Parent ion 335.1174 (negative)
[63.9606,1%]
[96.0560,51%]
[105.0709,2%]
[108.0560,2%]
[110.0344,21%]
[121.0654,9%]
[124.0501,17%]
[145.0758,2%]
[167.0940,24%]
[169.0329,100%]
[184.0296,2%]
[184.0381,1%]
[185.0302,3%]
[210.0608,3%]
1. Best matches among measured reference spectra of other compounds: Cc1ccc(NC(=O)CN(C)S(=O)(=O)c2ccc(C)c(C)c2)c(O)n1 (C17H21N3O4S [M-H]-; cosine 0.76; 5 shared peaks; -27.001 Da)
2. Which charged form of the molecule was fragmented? [M-H]-
3. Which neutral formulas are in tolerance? C9H21N8O2PS (+0.3 ppm), C12H24ClF3N2OS (-1.0 ppm), C15H20N4O3S (-2.8 ppm), C11H22ClN6O2P (+4.9 ppm), C9H18FN8O3P (+6.9 ppm); 66 CHNOPSFCl formulas within 10 ppm
4. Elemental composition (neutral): C15H20N4O3S
5. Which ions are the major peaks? 169.0329 C8H9O2S-, 167.0940 C7H11N4O-, 96.0560 C4H6N3-
6. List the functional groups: sulfonamide; benzene ring; morpholine
7. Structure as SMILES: CCc1ccccc1S(=O)(=O)N1CCOC(c2nc(C)n[nH]2)C1
8. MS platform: Bruker timsTOF Pro 2
9. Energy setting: 40 eV
10. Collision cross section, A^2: 192.8
